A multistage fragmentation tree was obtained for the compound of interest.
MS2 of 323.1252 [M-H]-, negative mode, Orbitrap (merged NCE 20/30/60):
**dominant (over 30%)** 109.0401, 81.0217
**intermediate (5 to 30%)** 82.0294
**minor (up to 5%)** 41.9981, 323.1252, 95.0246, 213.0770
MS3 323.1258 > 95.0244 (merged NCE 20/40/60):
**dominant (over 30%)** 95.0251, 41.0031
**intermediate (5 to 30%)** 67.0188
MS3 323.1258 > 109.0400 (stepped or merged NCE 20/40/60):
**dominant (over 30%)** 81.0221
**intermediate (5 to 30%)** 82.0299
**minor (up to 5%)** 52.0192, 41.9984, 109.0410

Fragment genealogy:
C16H15N6O2- -(C12H12N4O)-> C4H3N2O-
C16H15N6O2- -(C11H10N4O)-> C5H5N2O-
Give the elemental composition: C16H16N6O2
Structure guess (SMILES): Cn1nccc1-c1cncc(CNC(=O)Cn2ncccc2=O)c1
